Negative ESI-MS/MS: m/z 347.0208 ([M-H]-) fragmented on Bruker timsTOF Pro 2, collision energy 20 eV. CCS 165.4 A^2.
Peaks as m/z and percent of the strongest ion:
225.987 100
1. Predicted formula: C13H15BrF2N2O2
2. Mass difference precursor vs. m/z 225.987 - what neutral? C4H5F2NO
3. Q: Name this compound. 8-bromo-N-(2,2-difluoropropyl)-2,3,4,5-tetrahydro-1,4-benzoxazepine-4-carboxamide
4. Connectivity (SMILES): CC(F)(F)CNC(=O)N1CCOc2cc(Br)ccc2C1
